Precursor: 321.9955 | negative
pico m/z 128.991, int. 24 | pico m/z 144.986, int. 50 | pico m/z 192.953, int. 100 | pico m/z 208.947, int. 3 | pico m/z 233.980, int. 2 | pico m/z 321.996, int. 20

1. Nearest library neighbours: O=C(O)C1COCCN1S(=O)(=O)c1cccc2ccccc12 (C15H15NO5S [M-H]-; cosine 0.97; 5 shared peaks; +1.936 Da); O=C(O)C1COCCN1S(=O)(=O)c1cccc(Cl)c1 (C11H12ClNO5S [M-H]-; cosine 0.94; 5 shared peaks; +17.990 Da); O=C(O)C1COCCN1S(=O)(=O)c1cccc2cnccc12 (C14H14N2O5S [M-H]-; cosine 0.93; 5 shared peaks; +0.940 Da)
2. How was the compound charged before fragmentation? [M-H]-
3. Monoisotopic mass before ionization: 323.0030
4. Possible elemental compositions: C11H11ClFNO5S (-0.8 ppm), C7H9F3NO8P (+3.1 ppm), C12H7ClFN5OS (-5.0 ppm), C9H4F3N3O7 (+8.2 ppm); 81 CHNOPSFCl formulas within 10 ppm
5. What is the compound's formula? C11H11ClFNO5S
6. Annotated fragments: 192.953 C6H3ClFO2S-; 128.991 C6H3ClF-
7. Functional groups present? carboxylic acid; sulfonamide; benzene ring; morpholine; aryl fluoride; aryl chloride
8. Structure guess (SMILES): c1(S(=O)(=O)N2CCOCC2C(=O)O)cc(F)cc(Cl)c1
9. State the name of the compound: 4-(3-chloro-5-fluorobenzenesulfonyl)morpholine-3-carboxylic acid
10. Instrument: Bruker timsTOF Pro 2
11. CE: 20 eV
12. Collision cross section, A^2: 163.2
